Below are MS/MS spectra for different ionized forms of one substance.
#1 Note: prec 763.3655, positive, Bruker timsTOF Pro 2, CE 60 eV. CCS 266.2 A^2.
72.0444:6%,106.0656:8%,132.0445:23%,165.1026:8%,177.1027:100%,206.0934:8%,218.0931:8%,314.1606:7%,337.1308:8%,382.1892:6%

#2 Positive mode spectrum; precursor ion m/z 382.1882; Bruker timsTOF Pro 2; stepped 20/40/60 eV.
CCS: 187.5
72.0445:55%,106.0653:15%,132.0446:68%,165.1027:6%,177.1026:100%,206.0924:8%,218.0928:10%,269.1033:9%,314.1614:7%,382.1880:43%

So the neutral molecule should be 381.1791 from 763.3655 as [2M+H]+; 381.1809 from 382.1882 as [M+H]+.
Give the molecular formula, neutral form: C20H23N5O3. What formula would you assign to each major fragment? from the [2M+H]+ precursor, 218.0931 C11H12N3O2+, 206.0934 C10H12N3O2+, 177.1027 C10H13N2O+, 132.0445 C8H6NO+, 106.0656 C7H8N+. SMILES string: CN(C)C(=O)Nc1ccc(CNC(=O)c2ccnc(NC(=O)C3CC3)c2)cc1. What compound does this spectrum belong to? 2-cyclopropaneamido-N-({4-[(dimethylcarbamoyl)amino]phenyl}methyl)pyridine-4-carboxamide.
